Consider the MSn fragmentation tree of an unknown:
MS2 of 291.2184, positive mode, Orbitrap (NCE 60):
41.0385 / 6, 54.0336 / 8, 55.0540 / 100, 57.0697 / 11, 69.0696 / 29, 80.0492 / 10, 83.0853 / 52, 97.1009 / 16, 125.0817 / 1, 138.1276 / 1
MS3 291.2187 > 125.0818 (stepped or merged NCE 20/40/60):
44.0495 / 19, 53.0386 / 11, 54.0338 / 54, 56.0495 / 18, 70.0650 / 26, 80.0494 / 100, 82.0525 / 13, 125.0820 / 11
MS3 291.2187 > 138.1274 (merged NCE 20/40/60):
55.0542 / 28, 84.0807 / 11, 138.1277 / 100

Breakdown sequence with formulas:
C16H27N4O+ -(C11H18O)-> C5H9N4+
C16H27N4O+ -(C7H11N3O)-> C9H16N+
1. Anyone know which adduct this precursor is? [M+H]+
2. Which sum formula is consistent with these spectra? C16H26N4O
3. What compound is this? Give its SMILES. O=C(C(CC)C1CCC(C)CC1)N1CCn2nncc2C1
